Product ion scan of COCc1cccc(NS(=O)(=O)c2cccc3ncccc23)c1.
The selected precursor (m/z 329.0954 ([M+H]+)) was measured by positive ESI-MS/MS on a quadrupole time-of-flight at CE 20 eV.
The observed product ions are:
big peaks | 153.0109	233.1079	279.0592 [C16H11N2OS+]	297.0701 [C16H13N2O2S+]	329.0961 [C17H17N2O3S+]
mid-size peaks | 231.0927
CCS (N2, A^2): 167.4
